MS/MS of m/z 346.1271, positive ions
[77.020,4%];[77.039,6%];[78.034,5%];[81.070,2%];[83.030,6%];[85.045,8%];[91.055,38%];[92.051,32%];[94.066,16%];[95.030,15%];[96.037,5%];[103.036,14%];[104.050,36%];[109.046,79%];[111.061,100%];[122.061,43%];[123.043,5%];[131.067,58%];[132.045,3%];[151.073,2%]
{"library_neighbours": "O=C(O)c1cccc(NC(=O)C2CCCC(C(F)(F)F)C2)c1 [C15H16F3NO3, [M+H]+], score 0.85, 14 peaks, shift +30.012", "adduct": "[M+H]+", "candidate_formulas": "C14H21ClFN5S (+2.3 ppm), C16H18F3NO4 (+3.0 ppm), C14H20F5NOS (+3.6 ppm), C16H19ClF3N3 (-6.2 ppm), C19H15N5O2 (-8.0 ppm); 67 CHNOPSFCl formulas within 10 ppm", "formula": "C16H18F3NO4", "diagnostic_ions": "77.039 = phenyl", "smiles": "O=C(O)COc1cccc(NC(=O)C2CCCCC2C(F)(F)F)c1", "instrument": "Bruker timsTOF Pro 2", "collision_energy": "60 eV", "ccs": "173.6"}
